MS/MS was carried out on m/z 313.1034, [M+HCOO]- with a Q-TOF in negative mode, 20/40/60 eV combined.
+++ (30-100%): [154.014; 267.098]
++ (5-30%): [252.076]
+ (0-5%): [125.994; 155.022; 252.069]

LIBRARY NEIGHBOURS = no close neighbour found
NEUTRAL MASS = 268.1046
FORMULA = C13H17FN2OS
FRAGMENTS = 267.098 C13H16FN2OS-, 252.076 C12H13FN2OS-, 154.014 C7H5FNS-
GROUPS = amide, aniline nitrogen, thioether, benzene ring, aryl fluoride
SMILES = CSc1ccc(NCC(=O)NCC2CC2)cc1F
NAME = N-(cyclopropylmethyl)-2-{[3-fluoro-4-(methylsulfanyl)phenyl]amino}acetamide
